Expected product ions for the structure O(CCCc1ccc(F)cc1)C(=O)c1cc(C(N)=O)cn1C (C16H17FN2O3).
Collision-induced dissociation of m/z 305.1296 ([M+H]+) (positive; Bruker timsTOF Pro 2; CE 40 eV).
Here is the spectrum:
m/z 82.0657 (I 0.11); m/z 83.0294 (I 0.04); m/z 108.0453 (I 0.04); m/z 109.0452 (I 1.00); m/z 152.0351 (I 0.14)
